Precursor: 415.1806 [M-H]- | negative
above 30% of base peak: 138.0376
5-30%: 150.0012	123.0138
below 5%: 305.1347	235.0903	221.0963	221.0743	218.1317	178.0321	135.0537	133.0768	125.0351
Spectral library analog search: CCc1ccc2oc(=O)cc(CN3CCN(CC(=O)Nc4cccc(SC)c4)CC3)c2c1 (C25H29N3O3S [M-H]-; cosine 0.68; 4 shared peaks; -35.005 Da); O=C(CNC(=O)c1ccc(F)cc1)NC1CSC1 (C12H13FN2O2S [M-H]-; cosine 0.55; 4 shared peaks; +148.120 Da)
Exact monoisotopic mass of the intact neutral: 416.1882
Neutral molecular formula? C21H28N4O3S
Assign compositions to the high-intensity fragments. 235.0903 C12H15N2OS-; 221.0743 C11H13N2OS-; 150.0012 C7H4NOS-; 138.0376 C7H8NS-; 125.0351 C5H5N2O2-
Best-matching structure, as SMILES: COC1(c2nc(C3CC3)no2)CCN(C(C)C(=O)Nc2cccc(SC)c2)CC1
Can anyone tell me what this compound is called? 2-[4-(3-cyclopropyl-1,2,4-oxadiazol-5-yl)-4-methoxypiperidin-1-yl]-N-[3-(methylsulfanyl)phenyl]propanamide
Instrument: Bruker timsTOF Pro 2
CE: 40 eV
CCS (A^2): 202.2
